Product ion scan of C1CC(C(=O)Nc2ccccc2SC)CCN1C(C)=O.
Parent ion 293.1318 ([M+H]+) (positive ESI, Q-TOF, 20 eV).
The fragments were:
#m/e	Abund	ion
112.0761	1000	C6H10NO+
154.0868	412	C8H12NO2+
126.0916	237	C7H12NO+
293.1319	112	C15H21N2O2S+
84.0807	108	C5H10N+
140.0537	36	C7H10NS+
Collision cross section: 171.3
